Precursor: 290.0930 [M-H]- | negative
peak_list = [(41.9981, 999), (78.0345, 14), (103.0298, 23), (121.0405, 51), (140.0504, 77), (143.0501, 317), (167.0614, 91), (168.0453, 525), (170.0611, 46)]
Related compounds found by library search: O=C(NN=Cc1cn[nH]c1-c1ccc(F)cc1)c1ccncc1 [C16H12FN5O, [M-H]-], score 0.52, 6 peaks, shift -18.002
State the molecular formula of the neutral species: C17H13N3O2
Proposed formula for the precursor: C17H12N3O2-
What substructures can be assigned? amide; phenol; benzene ring; pyridine
Resolved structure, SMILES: O=C(NN=Cc1c(O)ccc2ccccc12)c1ccncc1
Instrument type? Orbitrap ID-X
Energy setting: NCE 60
